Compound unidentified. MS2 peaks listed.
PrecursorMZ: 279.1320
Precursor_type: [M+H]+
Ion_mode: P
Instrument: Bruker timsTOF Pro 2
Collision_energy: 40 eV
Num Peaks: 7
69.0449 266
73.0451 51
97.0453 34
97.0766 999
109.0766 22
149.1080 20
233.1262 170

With [M+H]+ as the ion type, we get M = 279.1320 - 1.0073 = 278.1247.
For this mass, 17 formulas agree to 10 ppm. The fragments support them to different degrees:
C12H17F3N2O2 +1.8 ppm, 100%
C10H14N8O2 +2.7 ppm, 95%
C12H20F2N2OS -6.2 ppm, 100%
Tie-break: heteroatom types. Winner C12H17F3N2O2 (+1.8 ppm, RDBE 4); runner-up C12H20F2N2OS needs more element kinds.
Main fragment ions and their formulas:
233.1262 C11H16F3N2+, loss of formic acid (or H2O + CO) (CH2O2)
97.0766 C5H9N2+, loss of C7H9F3O2
73.0451 C4H6F+, loss of C8H12F2N2O2
69.0449 C3H5N2+, loss of C9H13F3O2
Putative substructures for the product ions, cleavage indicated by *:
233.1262 *C(C)(CCCC(F)(F)F)n1cc(CC)cn1
97.0766 *n1cc(CC)cn1
69.0449 *c1cnn(*)c1
Answer: 2-(4-ethyl-1H-pyrazol-1-yl)-6,6,6-trifluoro-2-methylhexanoic acid; C12H17F3N2O2; CCc1cnn(C(C)(CCCC(F)(F)F)C(=O)O)c1
